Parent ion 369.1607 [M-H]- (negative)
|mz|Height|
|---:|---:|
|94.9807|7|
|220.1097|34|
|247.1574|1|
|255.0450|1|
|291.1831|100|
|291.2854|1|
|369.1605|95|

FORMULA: C16H26N4O4S
GROUPS: amide; sulfonamide; piperazine; pyrazole
SMILES: CC1Cc2c(C(=O)N3CCN(S(C)(=O)=O)CC3(C)C)n[nH]c2C(C)O1
INSTRUMENT: Bruker timsTOF Pro 2
COLLISION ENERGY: 20 eV
CCS: 193.6
